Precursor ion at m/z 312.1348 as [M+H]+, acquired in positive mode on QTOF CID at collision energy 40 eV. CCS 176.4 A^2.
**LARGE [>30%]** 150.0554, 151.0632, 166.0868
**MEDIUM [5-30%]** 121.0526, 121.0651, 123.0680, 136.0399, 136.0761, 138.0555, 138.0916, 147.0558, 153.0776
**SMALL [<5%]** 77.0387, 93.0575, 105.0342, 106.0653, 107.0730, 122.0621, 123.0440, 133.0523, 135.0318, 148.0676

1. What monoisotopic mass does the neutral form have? 311.1270
2. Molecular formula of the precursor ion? C17H18N3O3+
3. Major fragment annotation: 166.0868 C9H12NO2+; 151.0632 C8H9NO2+; 150.0554 C8H8NO2+
4. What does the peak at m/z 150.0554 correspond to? C8H8NO2+
5. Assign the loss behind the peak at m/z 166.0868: C8H6N2O
6. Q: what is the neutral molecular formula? C17H17N3O3
7. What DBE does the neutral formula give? 11
8. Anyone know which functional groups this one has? methoxy, aniline nitrogen, benzene ring
9. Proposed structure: COc1ccc(OC)c(NCc2nnc(-c3ccccc3)o2)c1
